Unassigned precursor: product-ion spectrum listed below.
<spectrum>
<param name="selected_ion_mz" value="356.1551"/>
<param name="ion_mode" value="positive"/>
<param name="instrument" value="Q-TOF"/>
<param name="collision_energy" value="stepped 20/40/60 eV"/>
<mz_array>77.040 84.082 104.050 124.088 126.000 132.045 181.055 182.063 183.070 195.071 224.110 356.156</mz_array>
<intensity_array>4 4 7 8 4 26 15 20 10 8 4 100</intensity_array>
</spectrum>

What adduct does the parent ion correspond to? [M+H]+. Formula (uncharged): C18H21N5OS. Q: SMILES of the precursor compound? c1ccc2oc(CSc3nnc(N4CCCCC4)n3C3CC3)nc2c1.
